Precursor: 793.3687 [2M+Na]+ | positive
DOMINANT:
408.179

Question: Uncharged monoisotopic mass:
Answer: 385.1889
Question: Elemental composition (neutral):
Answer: C22H27NO5
Question: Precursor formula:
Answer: C44H54N2NaO10+
Question: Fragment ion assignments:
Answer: 408.179 C22H27NNaO5+
Question: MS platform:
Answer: Bruker timsTOF Pro 2
Question: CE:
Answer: 60 eV
Question: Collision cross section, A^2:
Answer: 288.0
